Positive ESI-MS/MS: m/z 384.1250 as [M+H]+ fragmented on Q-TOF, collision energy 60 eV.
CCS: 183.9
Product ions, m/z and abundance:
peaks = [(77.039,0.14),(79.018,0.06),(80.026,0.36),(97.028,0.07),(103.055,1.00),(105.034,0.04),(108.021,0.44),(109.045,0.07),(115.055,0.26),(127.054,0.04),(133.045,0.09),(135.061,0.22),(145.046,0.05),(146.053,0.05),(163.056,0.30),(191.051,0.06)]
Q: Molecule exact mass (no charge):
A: 383.1169
Q: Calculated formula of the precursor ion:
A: C21H19FNO5+
Q: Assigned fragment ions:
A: 163.056 C10H8FO+, 115.055 C9H7+, 108.021 C6H4O2+, 103.055 C8H7+, 80.026 C5H4O+
Q: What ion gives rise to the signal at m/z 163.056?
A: C10H8FO+
Q: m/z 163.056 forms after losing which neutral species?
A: C11H11NO4
Q: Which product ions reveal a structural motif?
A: 109.045 = fluorobenzyl; 77.039 = phenyl
Q: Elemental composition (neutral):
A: C21H18FNO5
Q: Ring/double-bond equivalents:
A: 13
Q: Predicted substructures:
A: carboxylic acid, amide, benzene ring, furan, aryl fluoride
Q: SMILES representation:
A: O=C(NCC(C(=O)O)c1ccccc1)c1ccc(COc2ccc(F)cc2)o1
